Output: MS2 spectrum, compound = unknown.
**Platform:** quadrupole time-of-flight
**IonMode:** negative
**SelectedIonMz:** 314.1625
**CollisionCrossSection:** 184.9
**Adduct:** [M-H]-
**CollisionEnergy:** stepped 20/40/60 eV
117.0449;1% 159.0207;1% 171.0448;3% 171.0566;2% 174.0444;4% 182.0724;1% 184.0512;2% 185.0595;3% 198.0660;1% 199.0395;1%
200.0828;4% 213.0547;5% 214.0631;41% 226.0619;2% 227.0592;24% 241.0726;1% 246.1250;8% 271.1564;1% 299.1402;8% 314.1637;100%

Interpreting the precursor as [M-H]- gives M = 314.1625 + 1.0073, i.e. 315.1698 Da.
Neutral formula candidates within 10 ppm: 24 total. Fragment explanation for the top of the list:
C16H21N5O2 +0.8 ppm, 100%
C13H25ClF3N3 +2.7 ppm, 83%
C11H22ClN9 +3.5 ppm, 87%
C11H21F4N5O +4.9 ppm, 85%
C9H26FN7S2 +7.2 ppm, 85%
Going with C16H21N5O2 here - most fragments fit it, +0.8 ppm off, RDBE 9.
Explaining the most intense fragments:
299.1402 C15H17N5O2-, loss of a methyl radical (CH3)
246.1250 C13H16N3O2-, loss of C3H4N2
227.0592 C11H7N4O2-, loss of C5H13N
214.0631 C11H8N3O2-, loss of C5H12N2
213.0547 C11H7N3O2-, loss of C5H13N2
Assign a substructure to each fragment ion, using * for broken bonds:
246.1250 *C1CN(C(=O)c2cc(C)nc(O)c2)CCN1CC
Record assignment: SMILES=CCN1CCN(C(=O)c2cc(C)nc(O)c2)CC1c1ncc[nH]1; formula=C16H21N5O2
